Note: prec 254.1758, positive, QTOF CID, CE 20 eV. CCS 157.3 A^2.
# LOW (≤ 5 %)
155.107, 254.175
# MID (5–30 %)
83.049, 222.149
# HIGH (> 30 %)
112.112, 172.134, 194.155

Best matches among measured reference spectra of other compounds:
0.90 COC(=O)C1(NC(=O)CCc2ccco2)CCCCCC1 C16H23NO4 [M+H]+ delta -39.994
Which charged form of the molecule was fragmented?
[M+H]+
Which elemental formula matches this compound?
C14H23NO3
Output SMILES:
CC1CCC(NC(=O)C2CCC2)(C(=O)OC)CC1
